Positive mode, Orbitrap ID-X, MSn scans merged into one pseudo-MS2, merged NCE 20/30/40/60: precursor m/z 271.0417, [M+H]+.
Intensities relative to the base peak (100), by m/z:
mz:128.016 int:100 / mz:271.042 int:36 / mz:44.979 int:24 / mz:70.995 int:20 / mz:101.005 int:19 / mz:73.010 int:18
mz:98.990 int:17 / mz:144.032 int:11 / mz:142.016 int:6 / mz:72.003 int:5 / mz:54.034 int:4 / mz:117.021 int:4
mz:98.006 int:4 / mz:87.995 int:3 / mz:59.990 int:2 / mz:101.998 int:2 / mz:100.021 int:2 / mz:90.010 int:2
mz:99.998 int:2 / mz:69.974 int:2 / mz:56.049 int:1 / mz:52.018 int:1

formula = C10H11ClN4OS
fragments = 144.032 C5H7ClN3+; 128.016 C5H6NOS+; 98.990 C4H3OS+
smiles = COc1nscc1CN(C)c1ncncc1Cl
